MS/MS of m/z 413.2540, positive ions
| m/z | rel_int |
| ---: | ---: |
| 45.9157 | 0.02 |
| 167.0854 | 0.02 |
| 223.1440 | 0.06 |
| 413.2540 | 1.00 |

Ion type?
[M+H]+
State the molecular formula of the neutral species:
C23H32N4O3
Fragmentation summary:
223.1440 C12H19N2O2+
Enter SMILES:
CN1CC2(CC3CCC(C2)N3CC(=O)N2CCN(c3ccccc3)CC2)OCC1=O
MS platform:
Orbitrap ID-X
Which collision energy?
NCE 20%
